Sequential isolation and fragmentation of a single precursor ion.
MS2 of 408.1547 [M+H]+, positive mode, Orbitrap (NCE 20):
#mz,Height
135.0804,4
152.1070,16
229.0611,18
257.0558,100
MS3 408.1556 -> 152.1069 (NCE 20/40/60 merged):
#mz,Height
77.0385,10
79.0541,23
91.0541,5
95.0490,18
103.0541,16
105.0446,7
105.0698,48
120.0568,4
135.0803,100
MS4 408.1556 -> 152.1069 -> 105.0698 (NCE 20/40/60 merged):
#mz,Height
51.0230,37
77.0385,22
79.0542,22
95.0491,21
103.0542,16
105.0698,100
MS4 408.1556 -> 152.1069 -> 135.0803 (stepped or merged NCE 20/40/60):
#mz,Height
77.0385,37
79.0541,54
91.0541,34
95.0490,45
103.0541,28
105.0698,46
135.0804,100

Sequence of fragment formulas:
C22H22N3O5+ -(C13H8N2O4)-> C9H14NO+ -(CH5NO)-> C8H9+
C22H22N3O5+ -(C13H8N2O4)-> C9H14NO+ -(H3N)-> C9H11O+
What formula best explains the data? C22H21N3O5
Structure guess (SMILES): C(=O)(Cn1nc(-c2ccc3c(c2)OCO3)ccc1=O)NCCc1ccccc1OC
